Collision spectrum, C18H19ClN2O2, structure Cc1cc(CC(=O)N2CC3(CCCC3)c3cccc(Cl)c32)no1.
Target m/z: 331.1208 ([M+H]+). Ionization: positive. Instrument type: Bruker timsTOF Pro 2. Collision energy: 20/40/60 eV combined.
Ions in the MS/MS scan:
(208.0897, 100) / (140.0266, 47) / (96.0450, 25) / (331.1212, 15) / (234.0684, 6) / (124.0398, 5) / (163.0188, 2) / (131.0737, 2)
